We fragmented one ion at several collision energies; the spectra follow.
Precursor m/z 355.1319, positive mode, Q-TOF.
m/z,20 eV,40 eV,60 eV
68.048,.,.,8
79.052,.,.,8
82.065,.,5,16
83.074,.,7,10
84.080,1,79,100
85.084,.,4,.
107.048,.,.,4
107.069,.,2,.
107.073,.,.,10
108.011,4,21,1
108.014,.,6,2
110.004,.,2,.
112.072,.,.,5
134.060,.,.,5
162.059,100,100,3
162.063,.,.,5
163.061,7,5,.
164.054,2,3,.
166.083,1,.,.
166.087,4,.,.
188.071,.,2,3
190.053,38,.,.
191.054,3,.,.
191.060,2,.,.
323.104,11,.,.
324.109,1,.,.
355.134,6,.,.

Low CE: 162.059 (C6H12NO2S+) most intense. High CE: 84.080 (C5H10N+) most intense.
{"adduct": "[M+H]+", "formula": "C16H22N2O5S", "smiles": "Cc1c(NC(=O)C2CCN(S(C)(=O)=O)CC2)cccc1C(=O)OC"}
